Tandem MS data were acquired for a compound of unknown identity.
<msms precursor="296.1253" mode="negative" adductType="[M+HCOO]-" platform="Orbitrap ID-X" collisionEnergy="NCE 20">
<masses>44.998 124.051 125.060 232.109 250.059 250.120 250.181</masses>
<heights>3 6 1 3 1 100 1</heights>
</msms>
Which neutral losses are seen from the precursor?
CH2O2 (formic acid from the adduct) to 250.120
Which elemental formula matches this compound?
C12H17N3O3
SMILES:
Cc1cc(C(=O)NC2CCC(C(=O)O)CC2)n[nH]1
